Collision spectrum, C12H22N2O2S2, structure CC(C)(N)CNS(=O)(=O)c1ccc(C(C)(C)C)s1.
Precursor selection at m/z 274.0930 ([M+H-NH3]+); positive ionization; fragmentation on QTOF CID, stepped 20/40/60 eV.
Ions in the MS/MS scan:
s above 30% of base peak | 203.0207 / 91.0554
m 5-30% | 93.0703 / 127.0578 / 122.0210 / 123.0271 / 78.0469 / 111.0264
Collision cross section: 163.2
